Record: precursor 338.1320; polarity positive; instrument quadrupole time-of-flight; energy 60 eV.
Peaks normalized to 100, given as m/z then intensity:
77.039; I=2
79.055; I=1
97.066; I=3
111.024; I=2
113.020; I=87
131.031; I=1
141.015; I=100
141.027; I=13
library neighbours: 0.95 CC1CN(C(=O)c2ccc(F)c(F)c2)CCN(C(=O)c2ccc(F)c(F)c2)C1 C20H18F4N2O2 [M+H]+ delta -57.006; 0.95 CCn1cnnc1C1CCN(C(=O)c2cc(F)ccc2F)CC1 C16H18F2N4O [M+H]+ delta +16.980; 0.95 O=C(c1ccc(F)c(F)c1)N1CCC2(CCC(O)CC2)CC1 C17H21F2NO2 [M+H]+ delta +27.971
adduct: [M+H]+
formula: C16H17F2N3O3
fragments: 141.015 C7H3F2O+, 113.020 C6H3F2+, 97.066 C6H9O+
smiles: Cc1noc(C(NC(=O)c2cc(F)ccc2F)C2CCOCC2)n1
